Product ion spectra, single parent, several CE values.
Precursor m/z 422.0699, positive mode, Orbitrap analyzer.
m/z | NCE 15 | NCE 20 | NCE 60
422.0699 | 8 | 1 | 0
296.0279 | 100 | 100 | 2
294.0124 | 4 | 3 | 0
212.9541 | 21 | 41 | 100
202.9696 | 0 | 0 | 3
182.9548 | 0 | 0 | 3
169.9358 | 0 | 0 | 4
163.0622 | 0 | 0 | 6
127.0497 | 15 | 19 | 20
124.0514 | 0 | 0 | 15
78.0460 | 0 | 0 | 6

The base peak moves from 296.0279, C13H15BrNO2+, at the lowest energy to 212.9541, C8H6BrO2+, at the highest.
1. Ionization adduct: [M+H]+
2. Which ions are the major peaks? 296.0279 C13H15BrNO2+, 212.9541 C8H6BrO2+, 127.0497 C5H7N2O2+
3. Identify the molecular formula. C18H20BrN3O4
4. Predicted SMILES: COc1cnc(OC2CCN(C(=O)c3cc(OC)ccc3Br)CC2)nc1
